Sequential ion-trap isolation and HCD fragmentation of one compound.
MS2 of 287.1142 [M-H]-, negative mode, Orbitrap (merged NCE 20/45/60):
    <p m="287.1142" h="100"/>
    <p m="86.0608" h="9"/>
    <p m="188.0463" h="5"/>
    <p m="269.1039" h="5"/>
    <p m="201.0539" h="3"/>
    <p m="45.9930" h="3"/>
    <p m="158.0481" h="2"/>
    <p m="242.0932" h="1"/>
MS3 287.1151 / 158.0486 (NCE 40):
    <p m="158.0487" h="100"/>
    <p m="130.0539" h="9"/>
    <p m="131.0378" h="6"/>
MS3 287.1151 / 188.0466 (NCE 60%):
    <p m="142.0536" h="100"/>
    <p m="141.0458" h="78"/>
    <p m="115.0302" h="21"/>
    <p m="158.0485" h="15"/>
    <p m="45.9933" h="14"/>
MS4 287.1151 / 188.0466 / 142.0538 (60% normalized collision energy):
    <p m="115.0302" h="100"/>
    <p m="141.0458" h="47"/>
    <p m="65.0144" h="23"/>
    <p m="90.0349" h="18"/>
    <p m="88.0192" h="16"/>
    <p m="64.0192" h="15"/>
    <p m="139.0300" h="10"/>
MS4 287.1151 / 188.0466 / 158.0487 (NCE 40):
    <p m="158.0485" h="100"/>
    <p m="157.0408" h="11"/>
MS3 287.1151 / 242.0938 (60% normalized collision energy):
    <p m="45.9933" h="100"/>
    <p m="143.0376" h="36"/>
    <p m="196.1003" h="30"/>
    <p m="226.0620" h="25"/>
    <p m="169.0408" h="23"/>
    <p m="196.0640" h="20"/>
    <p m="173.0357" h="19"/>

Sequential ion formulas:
C14H15N4O3-, minus C5H9N2O2 gives C9H6N2O-
C14H15N4O3-, minus C5H9NO gives C9H6N3O2-, minus NO2 gives C9H6N2-
C14H15N4O3-, minus C5H9NO gives C9H6N3O2-, minus NO gives C9H6N2O-
C14H15N4O3-, minus CH3NO gives C13H12N3O2-
Proposed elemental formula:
C14H16N4O3
Proposed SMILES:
CC(C)(CNc1ccnc2c([N+](=O)[O-])cccc12)C(N)=O
